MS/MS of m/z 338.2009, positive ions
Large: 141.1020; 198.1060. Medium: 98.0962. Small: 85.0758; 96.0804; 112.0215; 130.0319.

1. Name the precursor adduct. [M+H]+
2. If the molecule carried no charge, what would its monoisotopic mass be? 337.1936
3. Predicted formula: C16H27N5OS
4. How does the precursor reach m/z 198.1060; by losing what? C7H12N2O
5. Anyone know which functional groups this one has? tertiary amine, urea, piperidine, piperazine, thiazole
6. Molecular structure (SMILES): Cc1nc(CN2CCN(C(=O)NC3CCN(C)CC3)CC2)cs1
7. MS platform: Orbitrap ID-X
8. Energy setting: NCE 30%
